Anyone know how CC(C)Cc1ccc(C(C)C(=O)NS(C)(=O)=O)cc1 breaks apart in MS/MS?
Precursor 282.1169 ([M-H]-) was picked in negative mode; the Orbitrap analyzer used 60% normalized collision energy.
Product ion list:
#m/z (Th)	RelativeIntensity	Ion
41.9982	100	CNO-
93.9965	21	CH4NO2S-
63.9620	12	O2S-
78.9855	6	CH3O2S-
76.9699	6	CHO2S-
78.9729	4	HNO2S-
72.0087	3
